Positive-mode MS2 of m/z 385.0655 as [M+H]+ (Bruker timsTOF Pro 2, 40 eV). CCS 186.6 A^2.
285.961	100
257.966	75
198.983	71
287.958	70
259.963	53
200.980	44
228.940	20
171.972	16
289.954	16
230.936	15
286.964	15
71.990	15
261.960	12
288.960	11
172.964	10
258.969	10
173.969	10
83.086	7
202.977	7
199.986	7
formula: C16H18Cl2N4OS
smiles: NC(=O)CSc1nnc(-c2ccc(Cl)cc2Cl)n1C1CCCCC1
